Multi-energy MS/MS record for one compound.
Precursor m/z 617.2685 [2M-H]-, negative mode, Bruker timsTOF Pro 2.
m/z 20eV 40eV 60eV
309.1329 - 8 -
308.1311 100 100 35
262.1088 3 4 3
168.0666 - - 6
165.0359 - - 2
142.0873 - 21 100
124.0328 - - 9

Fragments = 142.0873 C7H12NO2-
Formula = C16H20FNO4
Smiles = COc1ccc(CC(=O)NC2CCC(C(=O)O)CC2)cc1F
